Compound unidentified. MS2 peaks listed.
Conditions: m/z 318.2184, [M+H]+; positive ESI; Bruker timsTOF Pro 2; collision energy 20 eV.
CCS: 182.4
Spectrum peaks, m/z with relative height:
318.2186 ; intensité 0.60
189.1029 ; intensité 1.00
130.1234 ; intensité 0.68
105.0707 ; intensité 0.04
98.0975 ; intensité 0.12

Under [M+H]+, neutral M equals 318.2184 - 1.0073 = 317.2111 Da.
10 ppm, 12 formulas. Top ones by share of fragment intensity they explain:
C11H27N9S +0.3 ppm, 46%
C18H27N3O2 +2.5 ppm, 100%
C16H32NO3P -2.7 ppm, 98%
C8H25F2N9O2 +3.8 ppm, 91%
Rather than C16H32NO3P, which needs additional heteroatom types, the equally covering C18H27N3O2 is selected (+2.5 ppm, RDBE 7).
Sub-formulas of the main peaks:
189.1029 C11H13N2O+, loss of C7H15NO
130.1234 C7H16NO+, loss of C11H12N2O
105.0707 C8H9+, loss of C10H19N3O2
98.0975 C6H12N+, loss of C12H16N2O2
Confirmed: COC1(C)CCN(C(=O)NCC2Cc3ccccc3CN2)CC1 (C18H27N3O2).
